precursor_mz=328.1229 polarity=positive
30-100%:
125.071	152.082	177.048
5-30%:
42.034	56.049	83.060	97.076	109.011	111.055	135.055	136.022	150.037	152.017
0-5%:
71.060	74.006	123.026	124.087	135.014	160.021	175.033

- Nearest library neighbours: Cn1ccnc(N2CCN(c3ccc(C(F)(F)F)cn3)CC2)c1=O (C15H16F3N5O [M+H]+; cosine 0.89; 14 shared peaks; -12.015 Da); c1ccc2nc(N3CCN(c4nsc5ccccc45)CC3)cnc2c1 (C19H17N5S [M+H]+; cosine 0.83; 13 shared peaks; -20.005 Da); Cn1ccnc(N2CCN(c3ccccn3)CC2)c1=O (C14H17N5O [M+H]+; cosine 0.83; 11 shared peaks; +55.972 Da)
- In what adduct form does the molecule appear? [M+H]+
- What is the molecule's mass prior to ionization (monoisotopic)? 327.1154
- Which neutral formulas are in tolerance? C16H17N5OS (+0.7 ppm), C12H22FNO6S (+1.3 ppm), C11H21NO10 (-2.8 ppm), C14H24Cl2FNO2 (-3.6 ppm); 25 CHNOPSFCl formulas within 5 ppm
- What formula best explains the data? C16H17N5OS
- Fragmentation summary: 177.048 C9H9N2S+, 152.082 C7H10N3O+, 136.022 C7H6NS+
- Groups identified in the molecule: methoxy, benzene ring, piperazine
- Compound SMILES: c1cccc2c(N3CCN(c4nccnc4OC)CC3)nsc12
- Instrument: Orbitrap ID-X
- Energy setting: NCE 60
